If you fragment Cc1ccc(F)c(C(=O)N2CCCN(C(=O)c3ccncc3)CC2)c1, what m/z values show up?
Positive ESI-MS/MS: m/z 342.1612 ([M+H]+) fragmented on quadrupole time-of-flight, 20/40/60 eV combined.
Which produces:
BEGIN PEAKS
- 137.040 = 100 "C8H6FO+"
- 342.162 = 78 "C19H21FN3O2+"
- 109.045 = 20 "C7H6F+"
- 80.050 = 13 "C5H6N+"
- 79.042 = 5 "C5H5N+"
- 83.029 = 4
- 106.029 = 2 "C6H4NO+"
- 180.082 = 2 "C10H11FNO+"
END PEAKS
